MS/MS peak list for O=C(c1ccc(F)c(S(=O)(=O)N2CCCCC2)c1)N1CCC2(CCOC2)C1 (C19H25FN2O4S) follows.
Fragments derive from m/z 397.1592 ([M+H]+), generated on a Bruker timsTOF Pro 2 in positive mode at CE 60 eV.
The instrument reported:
5-30%: 151.031; 249.116. >30%: 84.081; 95.029; 122.017; 123.024; 139.019; 186.988.
